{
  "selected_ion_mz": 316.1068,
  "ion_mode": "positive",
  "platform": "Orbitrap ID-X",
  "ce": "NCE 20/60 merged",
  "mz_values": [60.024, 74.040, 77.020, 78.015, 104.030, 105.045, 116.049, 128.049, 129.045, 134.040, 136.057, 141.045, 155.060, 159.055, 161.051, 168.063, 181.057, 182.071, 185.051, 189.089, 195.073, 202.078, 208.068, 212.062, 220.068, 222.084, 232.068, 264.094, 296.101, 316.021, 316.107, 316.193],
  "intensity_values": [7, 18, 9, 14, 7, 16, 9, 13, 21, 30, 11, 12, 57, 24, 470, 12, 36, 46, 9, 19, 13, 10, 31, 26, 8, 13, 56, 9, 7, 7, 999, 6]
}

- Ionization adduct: [M+H]+
- Candidate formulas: C14H13F4N3O (+0.2 ppm), C13H18ClN3O4 (+3.0 ppm), C11H20ClF2N3OS (+3.7 ppm), C19H13N3O2 (-4.0 ppm); 26 CHNOPSFCl formulas within 5 ppm
- Determine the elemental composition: C14H13F4N3O
- Peak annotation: 232.068 C12H8F2N3+; 161.051 C9H6FN2+; 155.060 C10H7N2+
- SMILES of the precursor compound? FC(F)c1nc(N2CCOC(C(F)F)C2)c2ccccc2n1
